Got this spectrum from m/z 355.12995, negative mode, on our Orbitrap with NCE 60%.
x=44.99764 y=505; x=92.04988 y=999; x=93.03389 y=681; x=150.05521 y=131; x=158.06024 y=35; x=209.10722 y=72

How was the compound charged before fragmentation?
[M+HCOO]-
Possible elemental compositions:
C18H18N2O3 (0.0 ppm), C10H19F5N2O3 (+0.5 ppm), C8H16F2N8O3 (+1.3 ppm), C11H24ClN4O2P (-2.6 ppm), C12H24Cl2N4O (-3.1 ppm); 20 CHNOPSFCl formulas within 5 ppm
So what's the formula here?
C18H18N2O3
Exam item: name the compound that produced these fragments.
N-(5-oxo-1-phenylpyrrolidin-3-yl)-2-phenoxyacetamide
Elucidated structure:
C1(=O)CC(NC(=O)COc2ccccc2)CN1c1ccccc1
